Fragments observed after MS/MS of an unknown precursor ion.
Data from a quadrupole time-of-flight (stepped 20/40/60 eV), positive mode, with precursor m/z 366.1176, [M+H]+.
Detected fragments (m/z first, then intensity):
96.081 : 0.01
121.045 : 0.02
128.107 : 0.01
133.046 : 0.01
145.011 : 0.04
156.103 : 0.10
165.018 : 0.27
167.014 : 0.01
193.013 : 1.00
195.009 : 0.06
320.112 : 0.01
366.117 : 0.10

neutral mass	365.1097
formula	C18H20FNO4S
groups	carboxylic acid; amide; methoxy; benzene ring; piperidine; thiophene; aryl fluoride
smiles	COCC1(C(=O)O)CCN(C(=O)c2sc3cc(F)ccc3c2C)CC1
